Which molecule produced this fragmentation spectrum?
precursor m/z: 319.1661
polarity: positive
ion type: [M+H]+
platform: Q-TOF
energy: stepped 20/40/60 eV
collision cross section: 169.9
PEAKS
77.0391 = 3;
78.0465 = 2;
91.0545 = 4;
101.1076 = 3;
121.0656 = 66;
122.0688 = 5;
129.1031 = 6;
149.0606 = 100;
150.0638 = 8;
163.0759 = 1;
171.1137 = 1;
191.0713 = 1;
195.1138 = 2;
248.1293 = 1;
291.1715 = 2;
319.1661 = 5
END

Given [M+H]+, one obtains M = 319.1661 - 1.0073 = 318.1588 Da.
My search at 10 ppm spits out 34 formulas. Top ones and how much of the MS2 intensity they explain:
C10H22N8O2S +0.6 ppm, 91%
C17H22N2O4 +2.7 ppm, 93%
C11H23N6O3P +6.0 ppm, 92%
C10H19FN8O3 +7.6 ppm, 93%
C12H20F2N6O2 -8.7 ppm, 91%
Candidate C17H22N2O4 preferred (+2.7 ppm, RDBE 8); candidates such as C10H19FN8O3 achieve the same coverage only with more heteroatom kinds.
Can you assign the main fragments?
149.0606 C9H9O2+, loss of C8H14N2O2
129.1031 C6H13N2O+, loss of C11H10O3
121.0656 C8H9O+, loss of C9H14N2O3
91.0545 C7H7+, loss of C10H16N2O4; benzyl/tropylium
Substructure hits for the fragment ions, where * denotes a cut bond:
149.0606 *C1COc2cc(OC)ccc21
129.1031 *N1CCCNC(=O)C1C
121.0656 *c1ccc2c(c1)OCC2*
We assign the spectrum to 4-[2-(6-methoxy-2,3-dihydro-1-benzofuran-3-yl)acetyl]-3-methyl-1,4-diazepan-2-one, formula C17H22N2O4, SMILES C1CCNC(=O)C(C)N1C(=O)CC1COc2cc(OC)ccc21.
